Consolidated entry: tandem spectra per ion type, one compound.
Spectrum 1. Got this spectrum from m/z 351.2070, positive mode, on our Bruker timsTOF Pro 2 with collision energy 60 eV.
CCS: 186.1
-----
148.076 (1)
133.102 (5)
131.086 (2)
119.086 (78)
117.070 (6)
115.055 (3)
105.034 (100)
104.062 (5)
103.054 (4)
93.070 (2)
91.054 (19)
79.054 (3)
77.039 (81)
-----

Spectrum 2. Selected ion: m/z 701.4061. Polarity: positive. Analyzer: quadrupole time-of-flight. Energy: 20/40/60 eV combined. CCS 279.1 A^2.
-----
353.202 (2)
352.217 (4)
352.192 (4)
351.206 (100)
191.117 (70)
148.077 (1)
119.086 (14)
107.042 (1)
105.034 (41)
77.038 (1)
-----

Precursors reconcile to 350.1997 from 351.2070 as [M+H]+, 350.1994 from 701.4061 as [2M+H]+.
Which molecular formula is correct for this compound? C22H26N2O2
Main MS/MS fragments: from the [M+H]+ precursor, 119.086 C9H11+; 117.070 C9H9+; 105.034 C7H5O+; 91.054 C7H7+; 77.039 C6H5+
Structure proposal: Cc1ccc(CCC(=O)N2CCN(C(=O)c3ccccc3)CC2)c(C)c1
Title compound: 1-(4-benzoylpiperazin-1-yl)-3-(2,4-dimethylphenyl)propan-1-one
